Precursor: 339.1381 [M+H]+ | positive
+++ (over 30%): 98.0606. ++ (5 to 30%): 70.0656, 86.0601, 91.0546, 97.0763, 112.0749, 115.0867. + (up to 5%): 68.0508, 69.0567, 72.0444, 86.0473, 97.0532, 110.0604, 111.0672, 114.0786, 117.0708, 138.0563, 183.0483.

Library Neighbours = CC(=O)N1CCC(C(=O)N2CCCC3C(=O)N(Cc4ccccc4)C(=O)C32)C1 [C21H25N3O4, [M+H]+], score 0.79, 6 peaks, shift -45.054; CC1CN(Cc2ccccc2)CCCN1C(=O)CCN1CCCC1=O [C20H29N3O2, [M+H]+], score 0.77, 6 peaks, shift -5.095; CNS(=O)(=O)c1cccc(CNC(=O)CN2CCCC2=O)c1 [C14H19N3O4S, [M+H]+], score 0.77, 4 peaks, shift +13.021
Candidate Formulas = C16H22N2O4S (+2.4 ppm), C18H24Cl2N2 (-2.5 ppm), C11H20ClF5N4 (+3.4 ppm), C8H18F4N6O4 (-5.2 ppm); 68 CHNOPSFCl formulas within 10 ppm
Formula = C16H22N2O4S
Precursor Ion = C16H23N2O4S+
Rdbe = 7
Groups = amide, sulfone, benzene ring, pyrrolidine
Smiles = NC(=O)C1CCN(C(=O)CS(=O)(=O)CCCc2ccccc2)C1
Instrument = Bruker timsTOF Pro 2
Collision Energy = 40 eV
Ccs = 174.1
